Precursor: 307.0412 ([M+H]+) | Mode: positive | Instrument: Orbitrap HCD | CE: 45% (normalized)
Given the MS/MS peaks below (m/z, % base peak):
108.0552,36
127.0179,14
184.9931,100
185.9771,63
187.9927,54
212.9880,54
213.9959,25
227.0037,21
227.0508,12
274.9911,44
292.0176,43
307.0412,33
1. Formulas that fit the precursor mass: C13H11ClN4OS (-0.9 ppm), C8H11ClF4N4S (+3.3 ppm), C14H12ClN2O2P (+4.7 ppm); 42 CHNOPSFCl formulas within 5 ppm
2. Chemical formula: C13H11ClN4OS
3. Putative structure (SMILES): COc1ccc(Cl)c2sc(NCc3ncccn3)nc12
